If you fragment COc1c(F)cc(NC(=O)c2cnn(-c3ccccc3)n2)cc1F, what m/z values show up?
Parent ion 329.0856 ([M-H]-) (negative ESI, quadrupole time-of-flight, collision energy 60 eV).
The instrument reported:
m/e, I, assignment
74.003, 2, 
92.051, 100, 
94.994, 38, 
117.046, 42, 
122.005, 39, C6HFNO-
142.011, 3, C6H2F2NO-
142.041, 9, C8H4N3-
143.020, 46, 
170.006, 50, C7H2F2NO2-
Ion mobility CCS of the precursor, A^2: 178.6
